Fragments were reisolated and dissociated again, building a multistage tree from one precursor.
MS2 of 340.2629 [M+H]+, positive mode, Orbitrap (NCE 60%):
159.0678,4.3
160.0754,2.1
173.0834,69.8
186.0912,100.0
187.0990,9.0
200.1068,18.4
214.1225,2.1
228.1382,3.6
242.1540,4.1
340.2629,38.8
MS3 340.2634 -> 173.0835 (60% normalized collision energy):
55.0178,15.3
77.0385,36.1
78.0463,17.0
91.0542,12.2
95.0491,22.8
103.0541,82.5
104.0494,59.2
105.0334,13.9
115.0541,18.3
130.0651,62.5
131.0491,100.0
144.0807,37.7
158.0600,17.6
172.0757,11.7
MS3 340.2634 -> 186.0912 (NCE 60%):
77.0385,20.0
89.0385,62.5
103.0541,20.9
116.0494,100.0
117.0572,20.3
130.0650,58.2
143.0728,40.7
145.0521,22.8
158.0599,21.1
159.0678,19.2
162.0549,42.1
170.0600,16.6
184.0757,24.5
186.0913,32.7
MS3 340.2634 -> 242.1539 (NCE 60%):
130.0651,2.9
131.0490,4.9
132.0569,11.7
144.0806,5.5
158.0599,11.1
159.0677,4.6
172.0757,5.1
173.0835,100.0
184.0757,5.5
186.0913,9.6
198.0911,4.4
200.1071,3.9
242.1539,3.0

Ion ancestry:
C23H34NO+ -(C12H23)-> C11H11NO+
C23H34NO+ -(C11H22)-> C12H12NO+
C23H34NO+ -(C7H14)-> C16H20NO+
{"formula": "C23H33NO", "smiles": "CCCCC=CCCCCCCCc1cc(=O)c2ccccc2n1C", "name": "Evocarpine", "main_genus": "Tetradium"}
